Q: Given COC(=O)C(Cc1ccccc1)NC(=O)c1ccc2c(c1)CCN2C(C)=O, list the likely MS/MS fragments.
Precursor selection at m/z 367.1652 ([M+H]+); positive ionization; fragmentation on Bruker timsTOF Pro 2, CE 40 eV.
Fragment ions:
dominant, over 30%: m/z 146.061 / 188.071
intermediate, 5 to 30%: m/z 118.066
